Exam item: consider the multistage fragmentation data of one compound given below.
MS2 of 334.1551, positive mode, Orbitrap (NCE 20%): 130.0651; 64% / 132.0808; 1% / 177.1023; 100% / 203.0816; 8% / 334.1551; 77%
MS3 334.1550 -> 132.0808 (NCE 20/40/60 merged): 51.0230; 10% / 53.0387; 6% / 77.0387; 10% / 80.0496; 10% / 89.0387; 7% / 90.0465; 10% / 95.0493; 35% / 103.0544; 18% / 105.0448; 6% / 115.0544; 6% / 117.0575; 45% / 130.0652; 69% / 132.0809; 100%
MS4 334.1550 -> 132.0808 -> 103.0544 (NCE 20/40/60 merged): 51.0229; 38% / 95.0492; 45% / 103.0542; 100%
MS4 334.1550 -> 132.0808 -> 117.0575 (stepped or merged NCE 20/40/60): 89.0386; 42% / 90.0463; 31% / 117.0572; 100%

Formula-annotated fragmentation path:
C20H20N3O2+ -(C11H10N2O2)-> C9H10N+ -(CH3N)-> C8H7+
C20H20N3O2+ -(C11H10N2O2)-> C9H10N+ -(CH3)-> C8H7N+
{"adduct": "[M+H]+", "formula": "C20H19N3O2", "smiles": "o1c(C(C)C)nc2cc(NC(=O)Cc3c[nH]c4ccccc34)ccc12"}
